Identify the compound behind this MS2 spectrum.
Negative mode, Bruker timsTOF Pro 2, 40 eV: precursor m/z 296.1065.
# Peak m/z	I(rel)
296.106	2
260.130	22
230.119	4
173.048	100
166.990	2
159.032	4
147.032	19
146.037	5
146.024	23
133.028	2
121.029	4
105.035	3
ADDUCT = [M-H]-
NEUTRAL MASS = 297.1132
PRECURSOR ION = C15H19ClNO3-
FRAGMENTS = 260.130 C15H18NO3-, 230.119 C14H16NO2-, 173.048 C10H7NO2-, 147.032 C8H5NO2-, 146.024 C8H4NO2-
NEUTRAL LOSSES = ClH (hydrogen chloride) to 260.130
FORMULA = C15H20ClNO3
RDBE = 6
GROUPS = amide; phenol; alcohol; benzene ring; piperidine; aryl chloride
SMILES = CC1CCCN(C(=O)Cc2ccc(O)cc2Cl)C1CO
